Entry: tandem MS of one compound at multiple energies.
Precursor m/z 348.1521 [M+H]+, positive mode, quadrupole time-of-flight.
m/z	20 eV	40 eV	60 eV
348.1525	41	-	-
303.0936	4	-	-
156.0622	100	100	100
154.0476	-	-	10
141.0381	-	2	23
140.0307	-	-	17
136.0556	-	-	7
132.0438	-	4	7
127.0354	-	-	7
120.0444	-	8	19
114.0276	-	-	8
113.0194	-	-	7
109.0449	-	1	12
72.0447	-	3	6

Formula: C18H19F2N3O2
Name: 4-{2-[(3,4-difluorophenyl)(methyl)amino]acetamido}-N,N-dimethylbenzamide
Smiles: CN(C)C(=O)c1ccc(NC(=O)CN(C)c2ccc(F)c(F)c2)cc1
